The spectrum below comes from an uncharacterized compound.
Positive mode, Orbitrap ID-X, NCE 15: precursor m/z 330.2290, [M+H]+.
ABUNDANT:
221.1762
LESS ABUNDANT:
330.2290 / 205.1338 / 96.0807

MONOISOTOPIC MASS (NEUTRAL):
329.2216
Ion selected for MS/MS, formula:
C18H28N5O+
Main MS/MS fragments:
221.1762 C12H21N4+, 205.1338 C12H17N2O+, 96.0807 C6H10N+
Composition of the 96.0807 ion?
C6H10N+
To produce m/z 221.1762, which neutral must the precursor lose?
C6H7NO
Provide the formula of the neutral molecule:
C18H27N5O
Calculate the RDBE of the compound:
8
Annotated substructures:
tertiary amine, pyridine, piperidine
Structure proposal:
Cc1cccnc1OC1CCN(Cc2nnc(C(C)C)n2C)CC1
